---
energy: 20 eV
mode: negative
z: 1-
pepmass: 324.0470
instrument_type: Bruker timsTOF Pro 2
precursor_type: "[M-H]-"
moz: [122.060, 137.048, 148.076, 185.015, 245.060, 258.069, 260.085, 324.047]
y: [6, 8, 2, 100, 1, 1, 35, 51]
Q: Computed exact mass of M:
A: 325.0539
Q: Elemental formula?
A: C15H16ClNO3S
Q: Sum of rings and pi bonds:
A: 8
Q: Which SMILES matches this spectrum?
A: CC(c1ccc(Cl)cc1)S(=O)(=O)Cc1ccn(C)c(=O)c1
